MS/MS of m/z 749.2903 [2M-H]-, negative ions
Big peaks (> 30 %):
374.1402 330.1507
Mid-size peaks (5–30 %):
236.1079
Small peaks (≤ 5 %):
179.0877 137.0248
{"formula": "C20H22FNO5", "groups": "carboxylic acid, amide, benzene ring, furan, aryl fluoride", "smiles": "Cc1oc(CN(C)C(=O)C2(c3ccc(F)cc3)CCOCC2)cc1C(=O)O", "instrument": "Bruker timsTOF Pro 2", "collision_energy": "40 eV", "ccs": "269.5"}
